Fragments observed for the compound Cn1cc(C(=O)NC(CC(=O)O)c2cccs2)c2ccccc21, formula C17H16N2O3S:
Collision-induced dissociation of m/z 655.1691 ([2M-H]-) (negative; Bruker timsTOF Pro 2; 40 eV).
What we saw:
LARGE (above 30% of base peak): 327.081
MEDIUM (5-30%): 173.072
SMALL (below 5%): 283.092
Ion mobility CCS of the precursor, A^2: 240.4
